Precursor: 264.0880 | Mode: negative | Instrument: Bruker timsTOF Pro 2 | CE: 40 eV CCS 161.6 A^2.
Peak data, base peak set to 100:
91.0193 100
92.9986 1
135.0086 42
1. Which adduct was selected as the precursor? [M-H]-
2. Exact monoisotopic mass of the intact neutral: 265.0950
3. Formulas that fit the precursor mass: C13H15NO5 (+1.0 ppm), C8H16ClN5O3 (+4.2 ppm), C11H20FNOS2 (-6.6 ppm), C11H12FN5O2 (-8.4 ppm); 14 CHNOPSFCl formulas within 10 ppm
4. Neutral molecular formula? C13H15NO5
5. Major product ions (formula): 135.0086 C7H3O3-, 91.0193 C6H3O-
6. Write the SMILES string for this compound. CN(C(=O)COC(=O)c1ccc(O)cc1O)C1CC1
